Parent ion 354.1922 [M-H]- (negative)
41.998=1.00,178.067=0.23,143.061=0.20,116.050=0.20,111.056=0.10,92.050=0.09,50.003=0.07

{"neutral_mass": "355.2008", "formula": "C19H25N5O2", "precursor_ion": "C19H24N5O2-", "fragments": "143.061 C9H7N2-; 111.056 C5H7N2O-; 41.998 CNO-", "smiles": "c1cccc(-n2cc(C(=O)NC3CCN(C(N)=O)C3)c(C(C)(C)C)n2)c1", "instrument": "Orbitrap ID-X", "collision_energy": "NCE 60"}
